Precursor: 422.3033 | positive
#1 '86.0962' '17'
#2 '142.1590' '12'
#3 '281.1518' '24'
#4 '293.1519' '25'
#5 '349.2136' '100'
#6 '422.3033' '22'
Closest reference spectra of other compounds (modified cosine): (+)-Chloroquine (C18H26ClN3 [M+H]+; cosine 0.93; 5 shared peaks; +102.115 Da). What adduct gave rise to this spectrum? [M+H]+. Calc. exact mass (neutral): 421.2954. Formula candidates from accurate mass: C24H35N7 (+1.5 ppm), C20H43N3O4S (-3.3 ppm), C23H39N3O4 (+4.7 ppm); 16 CHNOPSFCl formulas within 5 ppm. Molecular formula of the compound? C24H35N7. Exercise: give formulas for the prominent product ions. 349.2136 C20H25N6+, 293.1519 C16H17N6+, 281.1518 C15H17N6+, 142.1590 C9H20N+, 86.0962 C5H12N+. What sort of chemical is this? Organoheterocyclic compounds > Quinolines and derivatives > Aminoquinolines and derivatives. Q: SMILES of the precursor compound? CCN(CC)CCCC(C)Nc1nc(C)cc(Nc2ccc3nc(C)cc(N)c3c2)n1. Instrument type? Orbitrap ID-X, MSn scans merged into one pseudo-MS2. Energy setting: NCE 20/40/45/60 merged.
